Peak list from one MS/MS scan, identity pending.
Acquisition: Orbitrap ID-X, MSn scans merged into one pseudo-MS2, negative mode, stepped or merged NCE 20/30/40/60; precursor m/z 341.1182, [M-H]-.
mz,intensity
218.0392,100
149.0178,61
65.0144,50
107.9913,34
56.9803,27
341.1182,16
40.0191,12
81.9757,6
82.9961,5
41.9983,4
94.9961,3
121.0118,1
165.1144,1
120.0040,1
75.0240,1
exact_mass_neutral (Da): 342.1263. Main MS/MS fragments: 218.0392 C10H8N3OS-; 149.0178 C7H5N2S-; 65.0144 C3HN2-. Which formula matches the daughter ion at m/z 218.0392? C10H8N3OS-. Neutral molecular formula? C16H18N6OS. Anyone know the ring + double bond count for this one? 11. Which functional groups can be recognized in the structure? amide, thiophene, pyrazole. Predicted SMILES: CC(C)c1nnc2n1CCN(C(=O)c1cc(-c3cccs3)[nH]n1)C2. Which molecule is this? 5-[3-(PROPAN-2-YL)-5H,6H,7H,8H-[1,2,4]TRIAZOLO[4,3-A]PYRAZINE-7-CARBONYL]-3-(THIOPHEN-2-YL)-1H-PYRAZOLE.
